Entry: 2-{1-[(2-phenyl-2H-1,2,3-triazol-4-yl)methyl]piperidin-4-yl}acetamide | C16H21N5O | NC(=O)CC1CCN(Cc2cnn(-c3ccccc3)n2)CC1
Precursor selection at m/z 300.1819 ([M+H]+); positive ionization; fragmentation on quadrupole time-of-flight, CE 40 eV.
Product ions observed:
large (30-100%):
103.0547, 158.0717
medium (5-30%):
77.0390
small (0-5%):
131.0607
